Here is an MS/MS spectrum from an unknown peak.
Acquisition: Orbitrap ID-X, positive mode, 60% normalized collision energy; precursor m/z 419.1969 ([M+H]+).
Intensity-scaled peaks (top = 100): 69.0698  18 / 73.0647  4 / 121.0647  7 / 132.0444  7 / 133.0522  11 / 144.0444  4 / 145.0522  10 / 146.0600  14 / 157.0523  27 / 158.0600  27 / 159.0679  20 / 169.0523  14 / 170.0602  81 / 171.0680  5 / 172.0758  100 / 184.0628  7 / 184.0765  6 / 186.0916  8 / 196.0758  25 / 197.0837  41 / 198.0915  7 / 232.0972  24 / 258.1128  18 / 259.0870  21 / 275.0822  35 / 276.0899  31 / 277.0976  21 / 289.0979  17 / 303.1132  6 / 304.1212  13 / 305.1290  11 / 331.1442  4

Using [M+H]+, the arithmetic 419.1969 - 1.0073 gives 418.1896 Da for M.
Searched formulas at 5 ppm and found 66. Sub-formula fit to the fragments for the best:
C16H28FN6O4P +0.6 ppm, 76%
C18H26N8O2S -0.8 ppm, 92%
C25H26N2O4 +0.9 ppm, 99%
C22H27FN2O5 -1.9 ppm, 75%
C20H27ClN6O2 +2.9 ppm, 83%
Top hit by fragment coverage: C25H26N2O4 [+0.9 ppm, RDBE 14]
Annotated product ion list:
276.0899 C17H12N2O2+, loss of C8H15O2
275.0822 C17H11N2O2+, loss of C8H16O2
232.0972 C13H14NO3+, loss of C12H13NO
197.0837 C13H11NO+, loss of C12H16NO3
196.0758 C13H10NO+, loss of C12H17NO3
172.0758 C11H10NO+, loss of C14H17NO3
170.0602 C11H8NO+, loss of C14H19NO3
158.0600 C10H8NO+, loss of C15H19NO3
157.0523 C10H7NO+, loss of C15H20NO3
Fragmentation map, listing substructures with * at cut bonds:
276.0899 *N1C(=CC=Cc2oc3ccccc3[n+]2*)Oc2ccccc21
275.0822 *N1C(=CC=Cc2oc3ccccc3[n+]2*)Oc2ccccc21
232.0972 *c1oc2ccccc2[n+]1CCCCCC(=O)[O-]
172.0758 *C=Cc1oc2ccccc2[n+]1CC*
The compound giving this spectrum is CY2, C25H26N2O4, SMILES CCN1C(=CC=Cc2oc3ccccc3[n+]2CCCCCC(=O)[O-])Oc2ccccc21.
